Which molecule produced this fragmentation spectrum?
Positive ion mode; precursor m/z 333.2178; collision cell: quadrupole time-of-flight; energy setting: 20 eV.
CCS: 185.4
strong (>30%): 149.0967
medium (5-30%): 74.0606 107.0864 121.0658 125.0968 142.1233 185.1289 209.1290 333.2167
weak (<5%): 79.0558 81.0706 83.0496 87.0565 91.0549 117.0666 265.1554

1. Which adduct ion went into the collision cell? [M+H]+
2. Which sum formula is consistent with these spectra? C19H28N2O3
3. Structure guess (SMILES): CCOc1ccc(C(C)NC(=O)NC2CCOC(C3CC3)C2)cc1
4. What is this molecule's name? 1-(2-cyclopropyloxan-4-yl)-3-[1-(4-ethoxyphenyl)ethyl]urea
